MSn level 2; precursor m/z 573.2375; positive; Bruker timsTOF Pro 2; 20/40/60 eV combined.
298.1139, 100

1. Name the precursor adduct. [2M+Na]+
2. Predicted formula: C12H16F3N3O
3. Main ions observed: 298.1139 C12H16F3N3NaO+
